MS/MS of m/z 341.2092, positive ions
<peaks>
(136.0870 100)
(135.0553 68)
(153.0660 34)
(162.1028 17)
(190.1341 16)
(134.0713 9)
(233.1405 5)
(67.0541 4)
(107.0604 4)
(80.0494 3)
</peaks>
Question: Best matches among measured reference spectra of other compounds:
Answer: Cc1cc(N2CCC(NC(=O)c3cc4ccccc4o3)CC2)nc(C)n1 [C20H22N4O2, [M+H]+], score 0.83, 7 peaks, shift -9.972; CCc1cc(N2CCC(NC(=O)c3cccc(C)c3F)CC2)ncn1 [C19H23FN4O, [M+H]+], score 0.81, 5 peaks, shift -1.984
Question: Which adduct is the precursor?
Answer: [M+H]+
Question: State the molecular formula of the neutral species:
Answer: C18H24N6O
Question: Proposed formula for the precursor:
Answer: C18H25N6O+
Question: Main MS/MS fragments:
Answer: 190.1341 C11H16N3+, 162.1028 C9H12N3+, 136.0870 C7H10N3+, 135.0553 C7H7N2O+, 134.0713 C7H8N3+
Question: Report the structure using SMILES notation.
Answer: CCc1cc(N2CCC(NC(=O)c3cc4n(n3)CCC4)CC2)ncn1
Question: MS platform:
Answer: Orbitrap ID-X
Question: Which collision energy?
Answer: NCE 60%
